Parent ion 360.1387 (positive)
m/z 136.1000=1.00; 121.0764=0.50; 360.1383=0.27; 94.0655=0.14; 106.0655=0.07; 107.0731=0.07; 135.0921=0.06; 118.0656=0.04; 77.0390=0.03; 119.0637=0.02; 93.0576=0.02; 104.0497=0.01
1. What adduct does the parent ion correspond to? [M+H]+
2. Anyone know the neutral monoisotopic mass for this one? 359.1304
3. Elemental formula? C18H21N3O3S
4. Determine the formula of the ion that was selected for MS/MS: C18H22N3O3S+
5. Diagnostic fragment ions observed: 77.0390 = phenyl
6. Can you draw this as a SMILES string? CN(C)c1ccccc1NS(=O)(=O)c1ccc2c(c1)C(C)(C)C(=O)N2
7. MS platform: Bruker timsTOF Pro 2
8. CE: 20/40/60 eV combined
9. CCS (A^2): 185.4
